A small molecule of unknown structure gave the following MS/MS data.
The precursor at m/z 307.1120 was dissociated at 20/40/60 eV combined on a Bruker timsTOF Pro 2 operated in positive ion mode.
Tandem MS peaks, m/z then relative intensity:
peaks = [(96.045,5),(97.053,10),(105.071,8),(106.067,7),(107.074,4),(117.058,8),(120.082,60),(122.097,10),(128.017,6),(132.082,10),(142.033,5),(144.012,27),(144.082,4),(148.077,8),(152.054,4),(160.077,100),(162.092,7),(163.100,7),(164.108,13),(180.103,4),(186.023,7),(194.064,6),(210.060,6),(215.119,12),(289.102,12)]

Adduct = [M+H]+
Formula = C15H18N2O3S
Smiles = Cc1cc(CS(=O)CC(=O)Nc2c(C)cccc2C)no1
